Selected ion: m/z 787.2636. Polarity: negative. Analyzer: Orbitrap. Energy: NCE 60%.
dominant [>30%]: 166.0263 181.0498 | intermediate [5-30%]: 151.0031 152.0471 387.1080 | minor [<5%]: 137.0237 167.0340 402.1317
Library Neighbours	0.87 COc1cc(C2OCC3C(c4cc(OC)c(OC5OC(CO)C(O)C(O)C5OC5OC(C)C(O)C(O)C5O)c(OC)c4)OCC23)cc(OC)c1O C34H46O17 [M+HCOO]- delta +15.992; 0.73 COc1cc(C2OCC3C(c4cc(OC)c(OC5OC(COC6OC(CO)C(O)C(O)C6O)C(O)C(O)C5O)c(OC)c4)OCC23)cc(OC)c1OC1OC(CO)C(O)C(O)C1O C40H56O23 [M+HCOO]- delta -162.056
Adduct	[M+HCOO]-
Formula	C34H46O18
Fragments	181.0498 C9H9O4-; 152.0471 C8H8O3-
Class	Lignans, neolignans and related compounds / Lignan glycosides
Np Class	Shikimates and Phenylpropanoids / Lignans / Furofuranoid lignans
Groups	alcohol; methoxy; glycoside; benzene ring
Smiles	COc1cc(C2OCC3C(c4cc(OC)c(OC5OC(CO)C(O)C(O)C5O)c(OC)c4)OCC23)cc(OC)c1OC1OC(CO)C(O)C(O)C1O
Name	Liriodendrin
Reported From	Eleutherococcus senticosus, Viscum album and 29 more
